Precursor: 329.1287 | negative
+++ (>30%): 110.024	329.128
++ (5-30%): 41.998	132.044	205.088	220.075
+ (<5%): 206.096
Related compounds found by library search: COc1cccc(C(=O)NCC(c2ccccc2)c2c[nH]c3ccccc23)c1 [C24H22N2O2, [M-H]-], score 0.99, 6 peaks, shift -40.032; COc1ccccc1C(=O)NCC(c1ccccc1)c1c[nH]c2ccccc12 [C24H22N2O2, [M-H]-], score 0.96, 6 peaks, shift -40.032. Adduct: [M-H]-. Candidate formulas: C14H28Cl2O4 (-1.5 ppm), C13H19F5N2O2 (-2.1 ppm), C21H18N2O2 (-2.6 ppm), C19H17F3N2 (+4.8 ppm); 30 CHNOPSFCl formulas within 5 ppm. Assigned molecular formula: C21H18N2O2. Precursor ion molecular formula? C21H17N2O2-. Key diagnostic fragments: 41.998 = cyanate. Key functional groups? amide; benzene ring; indole; furan. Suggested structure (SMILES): O=C(NCC(c1ccccc1)c1c[nH]c2ccccc12)c1ccco1. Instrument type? Orbitrap ID-X. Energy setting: 20% (normalized).
